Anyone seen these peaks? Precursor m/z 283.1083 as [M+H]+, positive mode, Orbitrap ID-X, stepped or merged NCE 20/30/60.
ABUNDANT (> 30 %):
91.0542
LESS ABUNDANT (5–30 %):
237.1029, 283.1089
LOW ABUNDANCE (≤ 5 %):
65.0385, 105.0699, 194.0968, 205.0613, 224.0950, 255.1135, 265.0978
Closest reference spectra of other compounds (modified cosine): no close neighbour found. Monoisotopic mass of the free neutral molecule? 282.1004. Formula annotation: C16H14N2O3. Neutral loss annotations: CO (carbon monoxide) to 255.1135; CH2O2 (formic acid (or H2O + CO)) to 237.1029. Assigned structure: O=C(O)COc1nn(Cc2ccccc2)c2ccccc12. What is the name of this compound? bendazac.
